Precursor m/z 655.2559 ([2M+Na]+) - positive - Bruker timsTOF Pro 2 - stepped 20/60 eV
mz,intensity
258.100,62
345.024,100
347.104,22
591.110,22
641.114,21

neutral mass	316.1336
formula	C16H17FN4O2
